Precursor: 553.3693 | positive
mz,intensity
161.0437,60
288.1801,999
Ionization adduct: [2M+Na]+
Give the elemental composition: C13H23N5O
Major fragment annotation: 288.1801 C13H23N5NaO+, 161.0437 C5H6N4NaO+
DBE: 5
What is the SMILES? N(C(=O)NCc1ncnn1C)C1CC(C)CC(C)C1
Instrument: Bruker timsTOF Pro 2
Which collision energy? 40 eV
CCS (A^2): 241.6
